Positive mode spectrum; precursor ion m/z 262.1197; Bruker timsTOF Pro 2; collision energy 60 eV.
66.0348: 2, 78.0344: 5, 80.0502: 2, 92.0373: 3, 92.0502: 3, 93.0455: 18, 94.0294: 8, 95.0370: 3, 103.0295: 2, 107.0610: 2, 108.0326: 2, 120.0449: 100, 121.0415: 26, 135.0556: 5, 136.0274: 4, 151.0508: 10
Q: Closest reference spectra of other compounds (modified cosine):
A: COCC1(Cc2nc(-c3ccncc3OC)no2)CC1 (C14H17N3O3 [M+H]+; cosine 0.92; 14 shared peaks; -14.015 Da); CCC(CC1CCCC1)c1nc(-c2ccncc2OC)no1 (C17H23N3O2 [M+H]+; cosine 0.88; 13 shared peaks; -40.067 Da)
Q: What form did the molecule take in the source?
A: [M+H]+
Q: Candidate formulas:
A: C13H15N3O3 (+4.1 ppm), C7H17F2N3O5 (-4.6 ppm), C11H17F2N3S (+5.0 ppm), C7H16N7O2P (+8.1 ppm); 16 CHNOPSFCl formulas within 10 ppm
Q: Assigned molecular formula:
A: C13H15N3O3
Q: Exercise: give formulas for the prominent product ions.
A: 121.0415 C6H5N2O+, 120.0449 C7H6NO+, 93.0455 C5H5N2+
Q: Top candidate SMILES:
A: CCC1(c2nc(-c3ccncc3OC)no2)COC1
Q: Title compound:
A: 4-[5-(3-ethyloxetan-3-yl)-1,2,4-oxadiazol-3-yl]-3-methoxypyridine
